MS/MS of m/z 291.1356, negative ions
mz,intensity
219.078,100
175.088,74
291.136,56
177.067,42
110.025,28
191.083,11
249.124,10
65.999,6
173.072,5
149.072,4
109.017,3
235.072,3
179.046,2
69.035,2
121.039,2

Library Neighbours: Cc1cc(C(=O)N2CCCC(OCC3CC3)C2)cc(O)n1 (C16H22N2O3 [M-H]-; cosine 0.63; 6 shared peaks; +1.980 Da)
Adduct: [M-H]-
Candidate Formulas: C15H20N2O4 (+1.9 ppm), C12H21FN2O5 (-2.0 ppm), C16H21FN2S (+6.6 ppm); 23 CHNOPSFCl formulas within 10 ppm
Formula: C15H20N2O4
Fragments: 219.078 C11H11N2O3-, 191.083 C10H11N2O2-, 177.067 C9H9N2O2-, 175.088 C10H11N2O-, 110.025 C5H4NO2-
Smiles: O=C(c1cc(O)cc(O)n1)N1CCCC(OCC2CC2)C1
Name: 6-[3-(cyclopropylmethoxy)piperidine-1-carbonyl]pyridine-2,4-diol
Instrument: Bruker timsTOF Pro 2
Collision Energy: 40 eV
Ccs: 171.8
